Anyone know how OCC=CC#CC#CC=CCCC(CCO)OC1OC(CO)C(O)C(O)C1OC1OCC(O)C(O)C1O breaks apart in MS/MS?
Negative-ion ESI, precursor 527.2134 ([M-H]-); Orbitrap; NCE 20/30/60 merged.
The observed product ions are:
59.013 55 C2H3O2-
71.013 26 C3H3O2-
89.024 42 C3H5O3-
101.024 16 C4H5O3-
131.034 35 C5H7O4-
149.045 100 C5H9O5-
191.055 78 C7H11O6-
233.065 54 C9H13O7-
